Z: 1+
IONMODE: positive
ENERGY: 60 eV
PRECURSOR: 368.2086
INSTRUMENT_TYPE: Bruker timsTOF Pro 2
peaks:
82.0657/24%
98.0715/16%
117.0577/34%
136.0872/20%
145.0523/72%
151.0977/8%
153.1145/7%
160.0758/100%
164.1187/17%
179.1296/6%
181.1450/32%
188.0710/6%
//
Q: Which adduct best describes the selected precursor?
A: [M+H]+
Q: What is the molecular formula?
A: C20H25N5O2
Q: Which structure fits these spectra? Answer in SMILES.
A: CCn1cnnc1C1CCN(C(=O)Cc2c[nH]c3ccc(OC)cc23)CC1
